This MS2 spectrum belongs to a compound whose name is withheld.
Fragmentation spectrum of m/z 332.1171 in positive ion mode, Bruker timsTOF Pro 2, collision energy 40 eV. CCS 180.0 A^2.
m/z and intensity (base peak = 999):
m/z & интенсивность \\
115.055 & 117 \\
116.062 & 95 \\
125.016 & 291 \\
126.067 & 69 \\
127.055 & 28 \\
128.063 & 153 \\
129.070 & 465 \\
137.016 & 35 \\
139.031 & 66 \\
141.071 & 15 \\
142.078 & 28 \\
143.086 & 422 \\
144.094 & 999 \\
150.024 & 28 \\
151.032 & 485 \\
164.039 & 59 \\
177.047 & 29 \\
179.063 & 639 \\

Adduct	[M+H]+
Precursor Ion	C17H19ClN3O2+
Formula	C17H18ClN3O2
Name	1-(3-chlorophenyl)-3-methyl-N-(4-methyl-3-oxo-3,4-dihydropyrazin-2-yl)cyclobutane-1-carboxamide
Smiles	c1ccc(Cl)cc1C1(C(=O)Nc2nccn(C)c2=O)CC(C)C1
